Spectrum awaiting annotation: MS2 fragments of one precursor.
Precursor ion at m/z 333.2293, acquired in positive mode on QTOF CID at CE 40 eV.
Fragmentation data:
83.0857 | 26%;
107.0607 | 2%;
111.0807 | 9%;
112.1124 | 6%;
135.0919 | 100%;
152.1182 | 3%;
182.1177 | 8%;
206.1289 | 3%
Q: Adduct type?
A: [M+H]+
Q: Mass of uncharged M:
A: 332.2212
Q: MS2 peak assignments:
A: 182.1177 C10H16NO2+, 135.0919 C8H11N2+, 112.1124 C7H14N+, 111.0807 C7H11O+, 83.0857 C6H11+
Q: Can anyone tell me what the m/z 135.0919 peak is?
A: C8H11N2+
Q: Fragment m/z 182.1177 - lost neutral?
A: C8H13N3
Q: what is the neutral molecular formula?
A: C18H28N4O2
Q: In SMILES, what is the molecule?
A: O=C(CCNC(=O)C1CCCCC1)NCc1[nH]nc2c1CCCC2
